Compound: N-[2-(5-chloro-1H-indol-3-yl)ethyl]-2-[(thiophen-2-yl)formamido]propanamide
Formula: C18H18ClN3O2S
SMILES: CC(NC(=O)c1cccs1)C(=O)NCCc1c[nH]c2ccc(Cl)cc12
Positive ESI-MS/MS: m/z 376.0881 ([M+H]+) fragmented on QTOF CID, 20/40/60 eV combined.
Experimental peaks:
110.9906 83 C5H3OS+
143.0739 27 C10H9N+
154.0328 22 C7H8NOS+
178.0427 100
182.0276 16 C8H8NO2S+
195.0690 24 C10H12ClN2+
Ion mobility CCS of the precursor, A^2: 258.7
